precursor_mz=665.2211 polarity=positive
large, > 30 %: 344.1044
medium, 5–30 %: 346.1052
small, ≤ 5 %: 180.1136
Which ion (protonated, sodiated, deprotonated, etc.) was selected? [2M+Na]+
Neutral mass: 321.1147
Best-fit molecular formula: C15H19N3O3S
Substructures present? amide; sulfone; benzene ring; pyrazole
Q: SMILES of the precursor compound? O=C(NCCS(=O)(=O)c1ccccc1)c1c(C)nn(C)c1C
Which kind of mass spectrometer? Bruker timsTOF Pro 2
CE: stepped 20/40/60 eV
Collision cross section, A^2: 249.0
